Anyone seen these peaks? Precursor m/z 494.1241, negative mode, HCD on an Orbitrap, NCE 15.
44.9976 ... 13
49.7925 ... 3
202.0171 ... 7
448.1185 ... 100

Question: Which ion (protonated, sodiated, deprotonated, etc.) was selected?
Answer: [M+HCOO]-
Question: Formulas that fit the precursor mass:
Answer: C20H23N3O7S (+0.5 ppm), C14H29Cl2N5O5S (-1.7 ppm), C29H23NS2 (-2.9 ppm), C13H25F6N3O3S2 (+3.9 ppm), C15H25Cl2N9OS (-4.6 ppm); 123 CHNOPSFCl formulas within 5 ppm
Question: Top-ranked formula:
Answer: C20H23N3O7S
Question: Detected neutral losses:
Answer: CH2O2 (formic acid from the adduct) to 448.1185
Question: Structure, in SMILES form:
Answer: COC(=O)c1cc(S(=O)(=O)N2CCCC2C(=O)Nc2ccc3c(c2)OCCO3)cn1C
